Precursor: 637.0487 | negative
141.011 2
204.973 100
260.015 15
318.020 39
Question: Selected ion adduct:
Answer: [2M-H]-
Question: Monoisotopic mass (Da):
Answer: 319.0281
Question: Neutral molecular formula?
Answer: C12H14ClNO5S
Question: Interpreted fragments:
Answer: 260.015 C10H11ClNO3S-, 204.973 C7H6ClO3S-
Question: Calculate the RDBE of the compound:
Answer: 6
Question: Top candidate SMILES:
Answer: C(C=C)N(CC(=O)O)S(=O)(=O)c1ccc(OC)c(Cl)c1
Question: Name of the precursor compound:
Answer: 2-[N-(prop-2-en-1-yl)-3-chloro-4-methoxybenzenesulfonamido]acetic acid
Question: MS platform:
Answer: Bruker timsTOF Pro 2
Question: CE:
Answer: 40 eV
Question: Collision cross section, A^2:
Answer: 226.0
